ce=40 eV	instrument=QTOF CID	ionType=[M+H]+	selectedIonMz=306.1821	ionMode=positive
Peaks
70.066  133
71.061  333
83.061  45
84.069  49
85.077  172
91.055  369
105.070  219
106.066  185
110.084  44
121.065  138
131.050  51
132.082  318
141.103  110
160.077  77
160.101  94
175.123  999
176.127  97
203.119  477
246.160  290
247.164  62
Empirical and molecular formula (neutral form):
C16H23N3O3
Write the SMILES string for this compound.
CCNC(=O)N1CCN(C(=O)C(OC)c2ccccc2)CC1
